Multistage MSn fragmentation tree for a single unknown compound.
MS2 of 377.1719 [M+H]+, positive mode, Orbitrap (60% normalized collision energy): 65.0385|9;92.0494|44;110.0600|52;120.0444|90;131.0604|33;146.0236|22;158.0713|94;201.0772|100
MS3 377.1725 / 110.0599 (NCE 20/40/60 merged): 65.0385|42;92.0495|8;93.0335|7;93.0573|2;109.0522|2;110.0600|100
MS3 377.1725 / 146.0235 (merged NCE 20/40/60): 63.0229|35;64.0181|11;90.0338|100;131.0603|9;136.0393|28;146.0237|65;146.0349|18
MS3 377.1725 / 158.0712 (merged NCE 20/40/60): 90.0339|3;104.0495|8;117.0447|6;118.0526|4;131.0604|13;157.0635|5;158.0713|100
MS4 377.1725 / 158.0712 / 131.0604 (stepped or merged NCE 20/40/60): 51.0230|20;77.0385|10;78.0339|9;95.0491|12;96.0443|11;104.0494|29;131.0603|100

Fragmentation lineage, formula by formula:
C20H21N6O2+, minus C12H17N5 gives C8H4NO2+
C20H21N6O2+, minus C11H13N3O2 gives C9H8N3+, minus CHN gives C8H7N2+
Question: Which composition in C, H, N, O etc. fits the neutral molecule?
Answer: C20H20N6O2
Question: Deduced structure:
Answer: O=C(NCc1cccnc1-n1ccnc1)Nc1cccc(C(=O)NC2CC2)c1
